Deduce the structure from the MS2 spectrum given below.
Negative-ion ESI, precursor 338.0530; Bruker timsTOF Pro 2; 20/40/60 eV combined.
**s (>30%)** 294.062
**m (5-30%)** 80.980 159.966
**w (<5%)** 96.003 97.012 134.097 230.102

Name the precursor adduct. [M-H]-. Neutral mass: 339.0599. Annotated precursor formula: C15H16NO4S2-. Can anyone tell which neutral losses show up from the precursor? CO2 (carbon dioxide) to 294.062. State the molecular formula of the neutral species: C15H17NO4S2. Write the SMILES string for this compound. Cc1cc(S(=O)(=O)N(C)c2cccc(C)c2C)sc1C(=O)O. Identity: 5-[(2,3-dimethylphenyl)(methyl)sulfamoyl]-3-methylthiophene-2-carboxylic acid.
